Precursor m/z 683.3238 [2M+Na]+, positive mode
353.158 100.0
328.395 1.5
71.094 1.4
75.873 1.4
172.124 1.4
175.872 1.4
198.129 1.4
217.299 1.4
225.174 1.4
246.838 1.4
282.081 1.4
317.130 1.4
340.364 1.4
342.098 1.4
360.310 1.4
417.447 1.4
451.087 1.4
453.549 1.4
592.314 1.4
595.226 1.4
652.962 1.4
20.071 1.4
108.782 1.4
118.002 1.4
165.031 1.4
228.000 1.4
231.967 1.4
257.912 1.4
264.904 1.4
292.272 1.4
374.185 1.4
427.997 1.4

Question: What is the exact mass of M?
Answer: 330.1667
Question: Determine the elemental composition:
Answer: C15H21F3N4O
Question: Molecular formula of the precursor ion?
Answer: C30H42F6N8NaO2+
Question: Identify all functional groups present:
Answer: tertiary amine; urea; pyridine; piperidine; trifluoromethyl
Question: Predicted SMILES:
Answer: Cc1cccnc1CNC(=O)NC1CCN(CC(F)(F)F)CC1
Question: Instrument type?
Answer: Bruker timsTOF Pro 2
Question: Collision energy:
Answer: 20 eV
Question: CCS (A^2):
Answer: 255.6
